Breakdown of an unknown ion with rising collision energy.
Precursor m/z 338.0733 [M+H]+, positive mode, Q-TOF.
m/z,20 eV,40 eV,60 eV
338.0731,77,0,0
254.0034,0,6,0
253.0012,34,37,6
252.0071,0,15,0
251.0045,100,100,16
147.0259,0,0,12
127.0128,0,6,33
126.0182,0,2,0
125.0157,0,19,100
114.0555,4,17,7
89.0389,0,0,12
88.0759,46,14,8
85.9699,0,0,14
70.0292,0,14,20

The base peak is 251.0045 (C11H8ClN2OS+) when the collision energy is low and 125.0157 (C7H6Cl+) when it is high.
1. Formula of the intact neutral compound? C15H16ClN3O2S
2. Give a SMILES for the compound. O=C(Nc1ncc(Cc2ccccc2Cl)s1)N1CCOCC1
